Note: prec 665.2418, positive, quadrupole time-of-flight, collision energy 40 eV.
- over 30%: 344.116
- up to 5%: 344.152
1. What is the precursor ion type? [2M+Na]+
2. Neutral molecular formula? C14H19N5O2S
3. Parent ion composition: C28H38N10NaO4S2+
4. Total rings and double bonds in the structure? 8
